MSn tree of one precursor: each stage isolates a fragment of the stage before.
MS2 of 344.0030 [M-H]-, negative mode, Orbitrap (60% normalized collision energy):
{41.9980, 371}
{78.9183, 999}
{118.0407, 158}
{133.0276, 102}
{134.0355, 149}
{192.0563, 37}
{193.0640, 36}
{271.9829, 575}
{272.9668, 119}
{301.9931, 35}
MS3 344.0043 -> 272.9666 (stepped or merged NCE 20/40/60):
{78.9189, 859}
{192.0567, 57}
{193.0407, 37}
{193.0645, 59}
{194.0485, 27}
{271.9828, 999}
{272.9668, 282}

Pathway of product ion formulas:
C15H11BrN3O2- -(C3H5NO)-> C12H6BrN2O-
What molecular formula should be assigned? C15H12BrN3O2. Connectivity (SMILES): c12ccncc1N(C(=O)c1ccc(Br)cc1)CCC(=O)N2.
